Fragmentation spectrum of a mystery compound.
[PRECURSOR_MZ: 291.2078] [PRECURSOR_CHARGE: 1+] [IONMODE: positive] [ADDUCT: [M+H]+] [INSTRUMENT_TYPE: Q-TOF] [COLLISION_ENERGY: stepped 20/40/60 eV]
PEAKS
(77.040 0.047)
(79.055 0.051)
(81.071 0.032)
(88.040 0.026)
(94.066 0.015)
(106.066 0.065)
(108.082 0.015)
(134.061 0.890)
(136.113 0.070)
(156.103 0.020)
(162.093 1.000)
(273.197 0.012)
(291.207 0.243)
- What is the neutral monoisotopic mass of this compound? 290.1994
- What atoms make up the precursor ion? C17H27N2O2+
- Identify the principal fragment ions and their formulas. 162.093 C10H12NO+; 136.113 C9H14N+; 134.061 C8H8NO+
- Determine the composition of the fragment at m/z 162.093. C10H12NO+
- Interpret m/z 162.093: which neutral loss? C7H15NO
- Elemental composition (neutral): C17H26N2O2
- What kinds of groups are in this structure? amide; alcohol
- Top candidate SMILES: CN(C(=O)c1ccn(C)c1C1CCC1)C1CCCCC1O
